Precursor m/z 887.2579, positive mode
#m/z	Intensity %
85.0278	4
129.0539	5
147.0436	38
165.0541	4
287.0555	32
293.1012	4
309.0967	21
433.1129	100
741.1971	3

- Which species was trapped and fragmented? [M+H]+
- Neutral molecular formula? C42H46O21
- What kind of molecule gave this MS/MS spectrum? Phenylpropanoids and polyketides > Flavonoids > Flavonoid glycosides
- Substructures: ester; phenol; alcohol; glycoside; benzene ring
- Deduced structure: CC1OC(OCC2OC(Oc3c(-c4ccc(O)cc4)oc4cc(OC5OC(C)C(O)C(O)C5O)cc(O)c4c3=O)C(O)C(O)C2OC(=O)C=Cc2ccc(O)cc2)C(O)C(O)C1O
- Detected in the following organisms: Eustoma exaltatum
- Instrument: Orbitrap ID-X
- Which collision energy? 15% (normalized)
